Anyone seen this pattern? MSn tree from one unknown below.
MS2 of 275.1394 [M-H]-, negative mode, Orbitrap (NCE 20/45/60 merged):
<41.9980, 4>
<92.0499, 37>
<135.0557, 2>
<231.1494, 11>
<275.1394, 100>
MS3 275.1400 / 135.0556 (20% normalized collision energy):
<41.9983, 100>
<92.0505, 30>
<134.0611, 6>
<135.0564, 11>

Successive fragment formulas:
C15H19N2O3-, minus C8H12O2 gives C7H7N2O-
formula	C15H20N2O3
smiles	Cc1cc(C(=O)N2CCC(CCC(=O)O)CC2)ccn1
